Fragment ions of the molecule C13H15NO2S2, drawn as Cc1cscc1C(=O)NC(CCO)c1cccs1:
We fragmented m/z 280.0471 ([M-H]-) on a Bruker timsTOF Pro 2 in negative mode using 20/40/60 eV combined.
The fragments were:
n	mass	relative abundance	annotation
1	82.996	0.08	C4H3S-
2	97.011	0.23	C5H5S-
3	109.011	0.02	C6H5S-
4	140.017	0.07	C6H6NOS-
5	152.016	0.04	C7H6NOS-
6	166.033	0.16	C8H8NOS-
7	216.049	0.07
8	235.013	0.05	C11H9NOS2-
9	250.036	0.17	C12H12NOS2-
10	280.046	1.00	C13H14NO2S2-
